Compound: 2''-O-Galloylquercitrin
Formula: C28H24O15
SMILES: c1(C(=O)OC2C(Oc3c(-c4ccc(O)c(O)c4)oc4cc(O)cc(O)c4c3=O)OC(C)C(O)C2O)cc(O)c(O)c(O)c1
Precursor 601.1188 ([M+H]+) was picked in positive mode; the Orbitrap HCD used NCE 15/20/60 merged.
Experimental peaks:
strong (>30%): 153.0184 [C7H5O4+] 281.0664 [C13H13O7+] 299.0769 [C13H15O8+]
medium (5-30%): 207.0293 [C10H7O5+] 219.0658 [C12H11O4+] 143.0341 [C6H7O4+] 263.0553 [C13H11O6+]
weak (<5%): 303.0510 [C15H11O7+]
